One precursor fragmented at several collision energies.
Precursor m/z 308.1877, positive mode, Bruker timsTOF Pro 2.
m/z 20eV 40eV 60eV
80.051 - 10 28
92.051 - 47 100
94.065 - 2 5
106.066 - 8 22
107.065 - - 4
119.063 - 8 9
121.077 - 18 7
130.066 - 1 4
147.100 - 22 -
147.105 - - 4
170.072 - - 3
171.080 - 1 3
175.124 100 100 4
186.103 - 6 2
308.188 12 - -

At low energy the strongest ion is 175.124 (C11H15N2+), but at high energy 92.051 (C6H6N+) outgrows it.
ADDUCT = [M+H]+
FORMULA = C18H21N5
SMILES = CN(c1ccc(C#N)cn1)C1CCN(Cc2ccncc2)CC1
